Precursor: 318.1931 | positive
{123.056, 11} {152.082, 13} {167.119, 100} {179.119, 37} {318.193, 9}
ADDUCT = [M+H]+
NEUTRAL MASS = 317.1852
CANDIDATE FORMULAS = C13H24FN5O3 (-1.6 ppm), C16H23N5O2 (+2.0 ppm), C15H28ClN3O2 (-3.7 ppm); 15 CHNOPSFCl formulas within 10 ppm
FORMULA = C16H23N5O2
SMILES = CCc1cc(C(=O)NCC2CCCOC2c2ccnn2C)[nH]n1
INSTRUMENT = Bruker timsTOF Pro 2
COLLISION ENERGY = 20 eV
CCS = 177.7
